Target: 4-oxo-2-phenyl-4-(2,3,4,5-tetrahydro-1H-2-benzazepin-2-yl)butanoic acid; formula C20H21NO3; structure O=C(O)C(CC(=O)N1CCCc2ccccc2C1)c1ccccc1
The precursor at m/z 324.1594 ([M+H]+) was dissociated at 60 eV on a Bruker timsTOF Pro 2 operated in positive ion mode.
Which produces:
# + (0-5%)
115.055 [C9H7+] 131.050 [C9H7O+] 129.070 [C10H9+]
# ++ (5-30%)
79.055 [C6H7+] 77.040 [C6H5+] 103.055 [C8H7+] 131.086 [C10H11+] 91.055 [C7H7+] 116.063 [C9H8+] 89.039 [C7H5+]
# +++ (30-100%)
105.071 [C8H9+]
